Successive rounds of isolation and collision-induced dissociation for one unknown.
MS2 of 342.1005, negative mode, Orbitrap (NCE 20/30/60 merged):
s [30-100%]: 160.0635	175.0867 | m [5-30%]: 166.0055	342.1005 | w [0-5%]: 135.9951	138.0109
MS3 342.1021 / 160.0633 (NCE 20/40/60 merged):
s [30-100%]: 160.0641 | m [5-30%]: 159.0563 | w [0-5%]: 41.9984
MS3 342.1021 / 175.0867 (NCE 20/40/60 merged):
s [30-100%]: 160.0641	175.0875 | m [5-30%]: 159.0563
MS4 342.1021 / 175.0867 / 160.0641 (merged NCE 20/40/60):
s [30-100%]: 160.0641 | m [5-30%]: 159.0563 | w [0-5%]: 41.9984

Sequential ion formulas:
C18H17ClN3O2-, minus C9H9ClNO gives C9H8N2O-
C18H17ClN3O2-, minus C8H6ClNO gives C10H11N2O-, minus CH3 gives C9H8N2O-
Q: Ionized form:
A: [M-H]-
Q: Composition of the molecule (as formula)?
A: C18H18ClN3O2
Q: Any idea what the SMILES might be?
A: CN1C(=O)CCc2cc(NC(=O)NCc3ccc(Cl)cc3)ccc21
